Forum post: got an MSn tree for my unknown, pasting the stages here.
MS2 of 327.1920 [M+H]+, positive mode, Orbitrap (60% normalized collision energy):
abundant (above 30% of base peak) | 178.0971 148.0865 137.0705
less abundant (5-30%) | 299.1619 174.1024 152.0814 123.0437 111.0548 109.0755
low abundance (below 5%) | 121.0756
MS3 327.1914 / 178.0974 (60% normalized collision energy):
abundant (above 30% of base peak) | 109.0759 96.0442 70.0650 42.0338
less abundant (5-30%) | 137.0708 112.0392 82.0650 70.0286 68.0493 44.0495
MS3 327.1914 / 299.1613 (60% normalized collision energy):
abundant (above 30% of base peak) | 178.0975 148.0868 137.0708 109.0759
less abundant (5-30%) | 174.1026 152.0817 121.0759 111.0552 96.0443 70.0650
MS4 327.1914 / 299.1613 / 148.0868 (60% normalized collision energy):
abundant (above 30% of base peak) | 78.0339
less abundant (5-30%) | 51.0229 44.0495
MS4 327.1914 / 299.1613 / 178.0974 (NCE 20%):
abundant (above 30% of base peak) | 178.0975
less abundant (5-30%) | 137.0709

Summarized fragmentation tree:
C17H23N6O+, minus C8H11N3 gives C9H12N3O+
C17H23N6O+, minus C2H4 gives C15H19N6O+, minus C7H9N3O gives C8H10N3+
C17H23N6O+, minus C2H4 gives C15H19N6O+, minus C6H7N3 gives C9H12N3O+
Question: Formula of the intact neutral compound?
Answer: C17H22N6O
Question: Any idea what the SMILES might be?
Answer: COc1cc(N2CCN(c3cc(C4CCC4)ncn3)CC2)ncn1
Question: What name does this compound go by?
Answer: 4-cyclobutyl-6-[4-(6-methoxypyrimidin-4-yl)piperazin-1-yl]pyrimidine
